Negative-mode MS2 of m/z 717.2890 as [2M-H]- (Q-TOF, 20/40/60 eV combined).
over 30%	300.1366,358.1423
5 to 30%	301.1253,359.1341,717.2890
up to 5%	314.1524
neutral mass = 359.1481
formula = C18H21N3O5
precursor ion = C36H41N6O10-
fragments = 358.1423 C18H20N3O5-; 314.1524 C17H20N3O3-; 300.1366 C16H18N3O3-
smiles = C1CC(n2nc(C)cc2C(=O)Nc2cccc(OCC(=O)O)c2)CCO1
